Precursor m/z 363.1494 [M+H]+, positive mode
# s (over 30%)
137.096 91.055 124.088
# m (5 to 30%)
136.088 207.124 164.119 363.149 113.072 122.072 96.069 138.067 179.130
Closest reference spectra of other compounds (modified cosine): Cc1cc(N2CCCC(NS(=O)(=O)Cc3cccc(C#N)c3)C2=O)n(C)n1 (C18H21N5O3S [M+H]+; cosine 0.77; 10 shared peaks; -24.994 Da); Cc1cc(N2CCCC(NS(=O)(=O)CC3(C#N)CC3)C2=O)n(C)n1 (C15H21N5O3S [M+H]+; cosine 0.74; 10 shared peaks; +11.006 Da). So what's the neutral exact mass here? 362.1413. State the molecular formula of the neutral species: C17H22N4O3S. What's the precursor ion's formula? C17H23N4O3S+. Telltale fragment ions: 91.055 = benzyl/tropylium. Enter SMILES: Cc1cc(N2CCCC(NS(=O)(=O)Cc3ccccc3)C2=O)n(C)n1. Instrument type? Bruker timsTOF Pro 2. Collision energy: 40 eV. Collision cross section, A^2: 183.7.
